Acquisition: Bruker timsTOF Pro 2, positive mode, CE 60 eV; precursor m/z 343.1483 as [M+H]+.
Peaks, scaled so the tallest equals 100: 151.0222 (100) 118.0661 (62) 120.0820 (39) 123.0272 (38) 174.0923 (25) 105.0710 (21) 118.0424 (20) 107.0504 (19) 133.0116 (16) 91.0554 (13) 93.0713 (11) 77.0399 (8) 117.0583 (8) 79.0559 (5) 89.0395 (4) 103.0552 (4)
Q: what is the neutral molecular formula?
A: C19H22N2O2S
Q: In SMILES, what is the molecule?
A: CN(C)Cc1ccccc1CNC(=O)C1CSc2ccccc2O1
